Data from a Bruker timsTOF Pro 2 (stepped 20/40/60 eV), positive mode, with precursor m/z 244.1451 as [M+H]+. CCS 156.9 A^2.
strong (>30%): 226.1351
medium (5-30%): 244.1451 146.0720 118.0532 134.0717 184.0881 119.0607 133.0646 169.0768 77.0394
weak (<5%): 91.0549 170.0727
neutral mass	243.1372
precursor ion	C14H18N3O+
fragments	226.1351 C14H16N3+; 146.0720 C8H8N3+; 118.0532 C7H6N2+
neutral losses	H2O (water) to 226.1351
diagnostic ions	77.0394 = phenyl
formula	C14H17N3O
rdbe	8
groups	alcohol; benzene ring; pyrrolidine; imidazole
smiles	[nH]1c(N2CCC(O)(C3CC3)C2)nc2ccccc12
